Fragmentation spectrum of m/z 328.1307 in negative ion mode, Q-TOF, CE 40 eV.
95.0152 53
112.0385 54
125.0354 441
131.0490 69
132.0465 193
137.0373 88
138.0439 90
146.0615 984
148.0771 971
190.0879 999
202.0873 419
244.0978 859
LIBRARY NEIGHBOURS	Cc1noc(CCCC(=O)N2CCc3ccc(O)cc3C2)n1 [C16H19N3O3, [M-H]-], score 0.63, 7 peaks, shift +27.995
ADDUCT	[M-H]-
CANDIDATE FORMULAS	C17H19N3O4 (+1.3 ppm), C18H15N7 (-2.8 ppm), C15H24NO5P (-3.7 ppm), C9H24ClN7O2S (-6.4 ppm); 46 CHNOPSFCl formulas within 10 ppm
FORMULA	C17H19N3O4
GROUPS	amide, phenol, benzene ring, pyrimidine
SMILES	Cc1[nH]c(=O)[nH]c(=O)c1CCC(=O)N1CCc2ccc(O)cc2C1
